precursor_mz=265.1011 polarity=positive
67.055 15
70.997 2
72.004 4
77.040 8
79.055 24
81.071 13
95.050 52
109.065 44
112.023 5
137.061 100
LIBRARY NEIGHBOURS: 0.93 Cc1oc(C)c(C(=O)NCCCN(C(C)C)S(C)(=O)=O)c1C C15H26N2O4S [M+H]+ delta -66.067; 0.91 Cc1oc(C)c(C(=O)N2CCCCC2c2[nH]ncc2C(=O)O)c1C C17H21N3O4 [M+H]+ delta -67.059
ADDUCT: [M+H]+
FORMULA: C13H16N2O2S
SMILES: Cc1csc(CNC(=O)c2c(C)oc(C)c2C)n1
NAME: 2,4,5-trimethyl-N-[(4-methyl-1,3-thiazol-2-yl)methyl]furan-3-carboxamide
INSTRUMENT: Bruker timsTOF Pro 2
COLLISION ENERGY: 60 eV
CCS: 161.6
